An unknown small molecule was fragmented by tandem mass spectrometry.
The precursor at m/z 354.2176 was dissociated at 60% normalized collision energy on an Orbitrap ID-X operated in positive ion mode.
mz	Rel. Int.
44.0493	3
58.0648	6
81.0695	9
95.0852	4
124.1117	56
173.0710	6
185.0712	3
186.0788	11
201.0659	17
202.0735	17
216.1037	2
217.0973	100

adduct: [M+H]+
formula: C21H27N3O2
name: 6,7-dimethoxy-4-(3-{octahydrocyclopenta[c]pyrrol-2-yl}azetidin-1-yl)quinoline
smiles: COc1cc2nccc(N3CC(N4CC5CCCC5C4)C3)c2cc1OC
